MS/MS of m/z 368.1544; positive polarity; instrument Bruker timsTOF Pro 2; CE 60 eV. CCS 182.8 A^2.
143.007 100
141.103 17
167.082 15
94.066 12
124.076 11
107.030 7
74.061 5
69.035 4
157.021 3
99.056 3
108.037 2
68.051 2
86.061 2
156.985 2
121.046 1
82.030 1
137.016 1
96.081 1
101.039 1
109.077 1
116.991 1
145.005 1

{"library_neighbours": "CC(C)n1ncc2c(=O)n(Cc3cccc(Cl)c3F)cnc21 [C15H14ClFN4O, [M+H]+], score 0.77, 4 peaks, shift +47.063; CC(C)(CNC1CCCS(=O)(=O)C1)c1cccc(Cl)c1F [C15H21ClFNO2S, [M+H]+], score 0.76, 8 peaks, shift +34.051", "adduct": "[M+H]+", "formula": "C18H23ClFN3O2", "fragments": "167.082 C8H11N2O2+; 141.103 C7H13N2O+; 124.076 C7H10NO+", "smiles": "C(NC(=O)N1CC(NC(=O)C2CC2)C1)C(C)(C)c1cccc(Cl)c1F"}
